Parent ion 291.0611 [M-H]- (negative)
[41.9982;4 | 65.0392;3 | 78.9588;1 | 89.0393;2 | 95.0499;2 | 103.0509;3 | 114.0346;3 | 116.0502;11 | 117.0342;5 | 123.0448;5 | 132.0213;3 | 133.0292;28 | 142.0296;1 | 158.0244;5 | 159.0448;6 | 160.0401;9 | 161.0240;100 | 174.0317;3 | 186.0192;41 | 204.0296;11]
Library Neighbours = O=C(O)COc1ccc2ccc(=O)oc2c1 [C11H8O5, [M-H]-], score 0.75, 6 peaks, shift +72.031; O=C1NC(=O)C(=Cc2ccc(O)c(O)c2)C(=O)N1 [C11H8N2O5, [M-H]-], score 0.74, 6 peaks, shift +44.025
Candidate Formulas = C13H15ClF2O3 (+2.0 ppm), C13H12N2O6 (-4.0 ppm), C9H8F4N6O (-4.1 ppm); 26 CHNOPSFCl formulas within 5 ppm
Formula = C13H12N2O6
Rdbe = 9
Smiles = NC(CNC(=O)c1cc2ccc(O)cc2oc1=O)C(=O)O
Name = HADA
Instrument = Orbitrap ID-X
Collision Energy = 60% (normalized)
